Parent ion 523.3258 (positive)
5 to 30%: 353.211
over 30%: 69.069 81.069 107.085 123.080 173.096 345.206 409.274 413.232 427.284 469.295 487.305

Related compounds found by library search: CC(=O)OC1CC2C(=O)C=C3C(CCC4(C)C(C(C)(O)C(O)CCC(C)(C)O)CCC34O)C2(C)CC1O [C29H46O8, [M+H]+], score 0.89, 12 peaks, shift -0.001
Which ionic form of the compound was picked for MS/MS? [M+H]+
What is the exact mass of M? 522.3193
Which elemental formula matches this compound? C29H46O8
Note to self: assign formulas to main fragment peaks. 487.305 C29H43O6+, 427.284 C27H39O4+, 413.232 C25H33O5+, 409.274 C27H37O3+, 345.206 C21H29O4+, 173.096 C12H13O+, 81.069 C6H9+, 69.069 C5H9+
Class-specific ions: 69.069 = prenyl cation
Give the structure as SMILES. CC(=O)OC1CC2(C)C(CC1O)C(=O)C=C1C2CCC2(C)C(C(C)(O)C(O)CCC(C)(C)O)CCC12O
Record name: 2-O-Acetyl-20-hydroxyecdysone
Detected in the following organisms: Rhaponticum carthamoides
MS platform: Orbitrap ID-X
Which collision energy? merged NCE 15/20/60
